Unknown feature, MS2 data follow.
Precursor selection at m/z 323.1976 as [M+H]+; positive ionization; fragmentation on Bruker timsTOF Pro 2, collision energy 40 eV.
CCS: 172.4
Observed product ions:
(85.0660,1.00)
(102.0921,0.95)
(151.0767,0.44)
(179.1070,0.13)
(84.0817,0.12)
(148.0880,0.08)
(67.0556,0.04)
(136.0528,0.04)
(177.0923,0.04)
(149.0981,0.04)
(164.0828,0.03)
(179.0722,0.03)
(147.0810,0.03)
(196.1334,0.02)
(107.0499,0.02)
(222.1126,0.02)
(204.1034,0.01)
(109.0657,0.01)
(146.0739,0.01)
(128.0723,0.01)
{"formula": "C17H26N2O4", "smiles": "c1cc(CCCNC(=O)NCC2CCCO2)cc(OC)c1OC"}
